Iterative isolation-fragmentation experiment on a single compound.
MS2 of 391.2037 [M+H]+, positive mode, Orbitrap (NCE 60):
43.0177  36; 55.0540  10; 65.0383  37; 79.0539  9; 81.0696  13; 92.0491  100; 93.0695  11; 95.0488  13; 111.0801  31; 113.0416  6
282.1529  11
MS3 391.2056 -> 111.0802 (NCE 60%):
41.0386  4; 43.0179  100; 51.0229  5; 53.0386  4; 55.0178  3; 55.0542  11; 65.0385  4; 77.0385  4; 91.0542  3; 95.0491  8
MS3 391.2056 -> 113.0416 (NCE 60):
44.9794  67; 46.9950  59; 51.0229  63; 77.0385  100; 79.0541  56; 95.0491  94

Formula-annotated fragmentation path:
C21H31N2O3S+ -(C14H20N2O2S)-> C7H11O+
{"formula": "C21H30N2O3S", "smiles": "CC12CC(CN3CCOC4(CCS(=O)(=Nc5ccccc5)CC4)C3)(CO1)C2"}
